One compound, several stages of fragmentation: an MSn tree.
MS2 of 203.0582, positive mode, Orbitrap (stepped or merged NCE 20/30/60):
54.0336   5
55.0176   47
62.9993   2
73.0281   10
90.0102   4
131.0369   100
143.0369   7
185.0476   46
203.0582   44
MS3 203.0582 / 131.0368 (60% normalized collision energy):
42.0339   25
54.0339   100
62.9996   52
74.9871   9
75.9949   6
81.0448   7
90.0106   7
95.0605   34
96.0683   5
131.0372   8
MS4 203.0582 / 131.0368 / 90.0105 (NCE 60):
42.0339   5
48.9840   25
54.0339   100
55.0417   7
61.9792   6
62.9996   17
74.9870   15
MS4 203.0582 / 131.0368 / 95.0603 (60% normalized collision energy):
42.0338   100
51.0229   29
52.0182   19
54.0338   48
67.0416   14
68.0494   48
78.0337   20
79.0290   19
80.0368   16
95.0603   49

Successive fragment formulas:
C8H12ClN2O2+, minus C3H4O2 gives C5H8ClN2+, minus C2H3N gives C3H5ClN+
C8H12ClN2O2+, minus C3H4O2 gives C5H8ClN2+, minus ClH gives C5H7N2+
Note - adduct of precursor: [M+H]+. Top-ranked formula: C8H11ClN2O2. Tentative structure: n1c(C)c(Cl)c(C)n1CCC(=O)O.
